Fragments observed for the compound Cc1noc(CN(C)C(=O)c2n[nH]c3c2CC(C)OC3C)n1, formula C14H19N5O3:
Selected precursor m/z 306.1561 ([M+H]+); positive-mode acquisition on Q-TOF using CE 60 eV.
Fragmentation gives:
**ABUNDANT [over 30%]** 135.056 [C7H7N2O+]
**LESS ABUNDANT [5 to 30%]** 67.018 77.039 80.050 179.082 [C9H11N2O2+]
Ion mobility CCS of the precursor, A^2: 173.5
